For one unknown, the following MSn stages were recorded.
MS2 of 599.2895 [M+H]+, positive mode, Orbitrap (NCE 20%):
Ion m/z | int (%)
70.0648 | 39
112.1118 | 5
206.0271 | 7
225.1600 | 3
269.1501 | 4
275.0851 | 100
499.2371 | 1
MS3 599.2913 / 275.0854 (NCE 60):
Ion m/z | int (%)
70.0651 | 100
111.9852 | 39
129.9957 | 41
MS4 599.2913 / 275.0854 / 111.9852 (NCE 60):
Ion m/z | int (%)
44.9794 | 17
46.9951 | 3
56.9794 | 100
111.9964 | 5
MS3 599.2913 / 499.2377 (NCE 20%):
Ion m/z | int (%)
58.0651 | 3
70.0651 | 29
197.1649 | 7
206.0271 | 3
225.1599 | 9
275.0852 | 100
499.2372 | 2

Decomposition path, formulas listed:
C31H43N4O6S+, minus C5H8O2 gives C26H35N4O4S+
- Formula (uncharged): C31H42N4O6S
- Identified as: cIAP1 ligand 1
- Best-matching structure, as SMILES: CC(C(=O)NC(C(=O)N1CCCC1c1nc(C(=O)c2cccc(O)c2)cs1)C1CCCCC1)N(C)C(=O)OC(C)(C)C
